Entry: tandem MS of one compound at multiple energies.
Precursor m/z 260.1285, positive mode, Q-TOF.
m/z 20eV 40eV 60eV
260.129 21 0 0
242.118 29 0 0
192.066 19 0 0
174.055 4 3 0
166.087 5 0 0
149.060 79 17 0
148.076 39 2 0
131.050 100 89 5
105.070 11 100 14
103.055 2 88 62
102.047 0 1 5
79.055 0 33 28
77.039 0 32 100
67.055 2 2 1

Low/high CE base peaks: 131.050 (C9H7O+) / 77.039 (C6H5+).
Adduct: [M+H]+
Fragments: 242.118 C15H16NO2+; 192.066 C10H10NO3+; 149.060 C9H9O2+; 148.076 C9H10NO+; 131.050 C9H7O+; 105.070 C8H9+; 103.055 C8H7+; 79.055 C6H7+
Formula: C15H17NO3
Smiles: O=C(O)c1ccc(CCNC(=O)C2CC=CC2)cc1
